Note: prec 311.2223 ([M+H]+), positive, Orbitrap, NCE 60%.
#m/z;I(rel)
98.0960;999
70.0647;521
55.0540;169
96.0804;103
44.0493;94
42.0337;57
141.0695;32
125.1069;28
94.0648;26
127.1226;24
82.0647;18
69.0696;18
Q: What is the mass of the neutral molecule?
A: 310.2157
Q: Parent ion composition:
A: C19H27N4+
Q: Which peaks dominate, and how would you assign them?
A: 98.0960 C6H12N+; 96.0804 C6H10N+; 70.0647 C4H8N+; 55.0540 C4H7+; 44.0493 C2H6N+; 42.0337 C2H4N+
Q: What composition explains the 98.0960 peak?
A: C6H12N+
Q: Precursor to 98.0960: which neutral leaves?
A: C13H15N3
Q: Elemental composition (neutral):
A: C19H26N4
Q: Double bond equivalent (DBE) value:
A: 9
Q: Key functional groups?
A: tertiary amine, benzene ring, piperidine, imidazole
Q: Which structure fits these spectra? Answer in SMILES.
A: CN1CCC(N2CC(n3c(C4CC4)nc4ccccc43)C2)CC1
